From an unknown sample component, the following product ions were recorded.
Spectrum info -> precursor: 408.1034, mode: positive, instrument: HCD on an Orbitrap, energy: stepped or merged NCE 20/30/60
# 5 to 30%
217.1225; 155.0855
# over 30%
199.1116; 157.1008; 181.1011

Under [M+H]+, neutral M equals 408.1034 - 1.0073 = 407.0961 Da.
Formula: C20H22ClNO4S, +0.8 ppm, RDBE 10 (one of 94 candidates at 5 ppm).
Explaining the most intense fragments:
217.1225 C14H17O2+, loss of C6H6ClNO2S
199.1116 C14H15O+, loss of C6H8ClNO3S
181.1011 C14H13+, loss of C6H10ClNO4S
157.1008 C12H13+, loss of C8H10ClNO4S
155.0855 C12H11+, loss of C8H12ClNO4S
Substructure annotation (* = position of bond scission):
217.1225 *C1CCc2c(ccc(C)c2CCC(=O)O)C1
199.1116 *C(=O)CCc1c(C)ccc2c1CCC(*)C2
157.1008 *Cc1c(C)ccc2c1CCC(*)C2
155.0855 *Cc1c(C)ccc2c1CCC(*)C2
These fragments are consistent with terutroban, C20H22ClNO4S (Cc1ccc2c(c1CCC(=O)O)CCC(NS(=O)(=O)c1ccc(Cl)cc1)C2).
